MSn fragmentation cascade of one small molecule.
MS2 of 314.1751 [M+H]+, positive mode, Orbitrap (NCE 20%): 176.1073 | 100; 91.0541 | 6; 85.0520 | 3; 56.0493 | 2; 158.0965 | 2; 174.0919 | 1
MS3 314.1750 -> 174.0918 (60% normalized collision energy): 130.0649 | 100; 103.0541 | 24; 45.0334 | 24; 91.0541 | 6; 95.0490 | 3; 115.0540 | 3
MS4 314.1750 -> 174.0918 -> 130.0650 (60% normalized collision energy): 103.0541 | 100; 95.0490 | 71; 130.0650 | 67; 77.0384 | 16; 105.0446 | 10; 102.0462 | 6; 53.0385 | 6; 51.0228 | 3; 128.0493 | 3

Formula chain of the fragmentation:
C19H24NO3+ -(C8H12O2)-> C11H12NO+ -(C2H4O)-> C9H8N+
Q: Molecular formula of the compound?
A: C19H23NO3
Q: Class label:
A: Benzenoids > Phenol ethers
Q: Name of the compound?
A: Reboxetine
Q: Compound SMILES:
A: CCOc1ccccc1OC(c1ccccc1)C1CNCCO1
